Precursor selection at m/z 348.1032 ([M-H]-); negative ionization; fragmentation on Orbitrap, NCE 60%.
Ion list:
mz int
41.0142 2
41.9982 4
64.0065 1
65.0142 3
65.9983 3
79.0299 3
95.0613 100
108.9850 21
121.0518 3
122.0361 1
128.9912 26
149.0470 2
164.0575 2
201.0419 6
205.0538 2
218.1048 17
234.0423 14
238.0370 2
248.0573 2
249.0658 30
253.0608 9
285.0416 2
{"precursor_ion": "C16H16ClFN5O-", "fragments": "249.0658 C13H7N5O-; 218.1048 C10H12N5O-; 128.9912 C6H3ClF-; 121.0518 C5H5N4-; 108.9850 C6H2Cl-; 41.9982 CNO-", "diagnostic_ions": "41.9982 = cyanate", "formula": "C16H17ClFN5O", "rdbe": "10", "smiles": "CC(C)C(Nc1nc2c(cnn2C)c(=O)[nH]1)c1ccc(Cl)cc1F"}
